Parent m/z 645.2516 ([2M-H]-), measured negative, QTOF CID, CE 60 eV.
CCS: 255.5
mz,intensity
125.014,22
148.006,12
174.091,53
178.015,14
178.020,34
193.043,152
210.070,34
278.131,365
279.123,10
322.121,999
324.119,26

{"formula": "C17H22ClNO3", "rdbe": "7", "smiles": "CC(C)(Cc1cccc(Cl)c1)C(=O)N1CCC(C(=O)O)CC1"}
